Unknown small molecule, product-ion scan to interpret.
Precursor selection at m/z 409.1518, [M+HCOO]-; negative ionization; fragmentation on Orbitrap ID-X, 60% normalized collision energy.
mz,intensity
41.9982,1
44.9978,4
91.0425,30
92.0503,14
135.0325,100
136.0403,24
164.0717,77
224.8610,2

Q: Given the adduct [M+HCOO]-, what is the neutral mass? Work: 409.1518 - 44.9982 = 364.1536 Da.
Against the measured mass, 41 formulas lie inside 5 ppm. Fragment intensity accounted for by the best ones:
C20H20N4O3 +0.2 ppm, 99%
C18H22F2N4S +0.7 ppm, 99%
C10H18F2N10O3 +1.3 ppm, 99%
C13H20N10OS -1.7 ppm, 99%
Fragment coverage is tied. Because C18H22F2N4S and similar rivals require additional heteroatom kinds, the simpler C20H20N4O3 is chosen (+0.2 ppm; RDBE 13).
Peak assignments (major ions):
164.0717 C9H10NO2-, loss of C12H11N3O3
136.0403 C7H6NO2-, loss of C14H15N3O3
135.0325 C7H5NO2-, loss of C14H16N3O3
92.0503 C6H6N-, loss of C15H15N3O5
91.0425 C6H5N-, loss of C15H16N3O5
Proposed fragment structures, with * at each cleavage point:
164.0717 *Nc1ccc(C(=O)OCC)cc1
136.0403 *Nc1ccc(C(=O)O*)cc1
135.0325 *Nc1ccc(C(=O)O*)cc1
92.0503 *Nc1ccc(*)cc1
It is Ethyl 4-((4-pyrazol-1-ylphenyl)methylcarbamoylamino)benzoate, C20H20N4O3; SMILES string CCOC(=O)c1ccc(NC(=O)NCc2ccc(-n3cccn3)cc2)cc1.
